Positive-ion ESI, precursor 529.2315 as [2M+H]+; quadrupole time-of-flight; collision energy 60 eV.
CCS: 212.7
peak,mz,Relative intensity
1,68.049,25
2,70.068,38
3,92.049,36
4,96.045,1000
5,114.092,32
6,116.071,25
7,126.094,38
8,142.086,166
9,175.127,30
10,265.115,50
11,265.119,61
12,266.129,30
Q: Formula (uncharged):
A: C13H16N2O4
Q: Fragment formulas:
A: 265.119 C13H17N2O4+; 142.086 C7H12NO2+; 114.092 C6H12NO+; 96.045 C5H6NO+; 92.049 C6H6N+
Q: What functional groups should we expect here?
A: carboxylic acid, amide, pyridine, pyrrolidine
Q: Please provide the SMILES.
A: CC(Oc1cccnc1)C(=O)N1CCCC1C(=O)O
